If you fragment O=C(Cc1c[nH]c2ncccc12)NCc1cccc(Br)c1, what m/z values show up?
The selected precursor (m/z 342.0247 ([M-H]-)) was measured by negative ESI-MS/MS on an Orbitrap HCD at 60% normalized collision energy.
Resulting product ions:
strong (>30%): 78.918 [Br-] 131.061 [C8H7N2-] 129.045 [C8H5N2-]
medium (5-30%): 117.045 [C7H5N2-] 147.056
